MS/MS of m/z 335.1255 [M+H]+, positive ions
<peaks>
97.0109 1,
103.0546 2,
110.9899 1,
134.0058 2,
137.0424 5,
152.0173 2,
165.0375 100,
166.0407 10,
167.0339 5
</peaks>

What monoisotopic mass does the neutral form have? 334.1174. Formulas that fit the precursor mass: C11H20Cl2N8 (-1.7 ppm), C17H22N2OS2 (+2.6 ppm), C14H24ClN2O3P (-9.2 ppm); 76 CHNOPSFCl formulas within 10 ppm. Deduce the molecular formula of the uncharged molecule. C17H22N2OS2. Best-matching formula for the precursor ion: C17H23N2OS2+. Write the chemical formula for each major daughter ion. 165.0375 C9H9OS+; 137.0424 C8H9S+. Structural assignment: CN(C)C(CNC(=O)c1csc2c1CCCC2)c1cccs1. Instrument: Bruker timsTOF Pro 2. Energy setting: 40 eV. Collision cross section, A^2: 182.1.
